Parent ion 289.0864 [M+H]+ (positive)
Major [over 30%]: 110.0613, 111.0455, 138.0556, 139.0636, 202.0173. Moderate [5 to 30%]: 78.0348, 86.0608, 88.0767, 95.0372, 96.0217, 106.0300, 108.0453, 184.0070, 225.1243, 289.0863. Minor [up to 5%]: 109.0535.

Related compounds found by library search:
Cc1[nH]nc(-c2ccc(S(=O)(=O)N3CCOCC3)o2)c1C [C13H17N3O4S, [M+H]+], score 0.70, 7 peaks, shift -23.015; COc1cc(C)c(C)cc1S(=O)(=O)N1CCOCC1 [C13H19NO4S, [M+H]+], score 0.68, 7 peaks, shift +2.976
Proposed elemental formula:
C11H16N2O5S
What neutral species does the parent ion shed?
C4H9NO (morpholine) to 202.0173
Structural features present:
phenol, methoxy, aniline nitrogen, sulfonamide, benzene ring, morpholine
Which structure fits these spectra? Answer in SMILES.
c1c(O)cc(NS(=O)(=O)N2CCOCC2)cc1OC
MS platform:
Bruker timsTOF Pro 2
Energy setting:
20/40/60 eV combined
Collision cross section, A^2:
163.4
